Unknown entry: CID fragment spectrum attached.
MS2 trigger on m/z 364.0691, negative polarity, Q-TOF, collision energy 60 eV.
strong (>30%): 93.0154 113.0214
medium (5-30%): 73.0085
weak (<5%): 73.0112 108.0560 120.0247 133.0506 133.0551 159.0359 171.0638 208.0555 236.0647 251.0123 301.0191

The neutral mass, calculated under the [M-H]- assumption, is 364.0691 + 1.0073 = 365.0764 Da.
Mass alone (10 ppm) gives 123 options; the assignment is C15H13F2N5O2S, error +1.6 ppm, RDBE 11.
Product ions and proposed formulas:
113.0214 C6H3F2-, loss of C9H9N5O2S
73.0085 C6H-, loss of C9H11F2N5O2S
Suggested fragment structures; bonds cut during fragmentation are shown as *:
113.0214 *c1ccc(F)cc1F
What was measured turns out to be Cc1ccc(-n2nc(C)cc2NS(=O)(=O)c2ccc(F)cc2F)nn1, i.e. C15H13F2N5O2S.
